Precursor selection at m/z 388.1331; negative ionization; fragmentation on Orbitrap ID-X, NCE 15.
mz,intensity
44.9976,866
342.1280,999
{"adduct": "[M+HCOO]-", "formula": "C18H21N3O2S", "smiles": "CN(C)C(=O)c1cc2c(s1)CCC(C(=O)NCc1ccncc1)C2", "name": "N2,N2-DIMETHYL-N5-[(PYRIDIN-4-YL)METHYL]-4,5,6,7-TETRAHYDRO-1-BENZOTHIOPHENE-2,5-DICARBOXAMIDE"}
